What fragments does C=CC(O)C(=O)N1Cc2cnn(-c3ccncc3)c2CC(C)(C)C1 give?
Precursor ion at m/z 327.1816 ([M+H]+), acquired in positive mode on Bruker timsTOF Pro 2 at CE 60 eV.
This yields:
[(131.061,100),(158.072,64),(172.088,44),(79.042,42),(145.077,27),(199.100,26),(241.145,22),(95.060,19),(198.104,19),(93.057,16),(157.066,15),(94.065,15),(119.061,12),(185.084,12),(243.160,11),(118.061,11),(133.076,11),(170.074,10),(104.050,10),(214.134,9)]
